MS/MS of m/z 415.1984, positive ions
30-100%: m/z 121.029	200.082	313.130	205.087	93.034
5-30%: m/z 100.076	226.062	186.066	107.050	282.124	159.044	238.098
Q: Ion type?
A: [M+H]+
Q: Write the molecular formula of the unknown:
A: C21H26N4O5
Q: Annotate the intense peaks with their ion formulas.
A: 313.130 C16H17N4O3+, 226.062 C12H8N3O2+, 205.087 C12H13O3+, 200.082 C11H10N3O+, 186.066 C10H8N3O+, 121.029 C7H5O2+, 100.076 C5H10NO+, 93.034 C6H5O+
Q: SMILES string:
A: O=C(Nc1ccn(CC(=O)N2CCOCC2)n1)c1cccc(OCC2CCCO2)c1
Q: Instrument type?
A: Bruker timsTOF Pro 2
Q: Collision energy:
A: 60 eV
Q: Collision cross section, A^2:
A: 211.7
